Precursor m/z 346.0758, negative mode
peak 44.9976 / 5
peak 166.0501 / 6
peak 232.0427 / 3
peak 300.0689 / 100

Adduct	[M+HCOO]-
Formula	C16H15NO3S
Groups	amide; alcohol; benzene ring; furan; thiophene
Name	N-[2-(furan-2-yl)-2-hydroxypropyl]-1-benzothiophene-2-carboxamide
Smiles	CC(O)(CNC(=O)c1cc2ccccc2s1)c1ccco1
Instrument	Orbitrap ID-X
Collision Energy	NCE 15
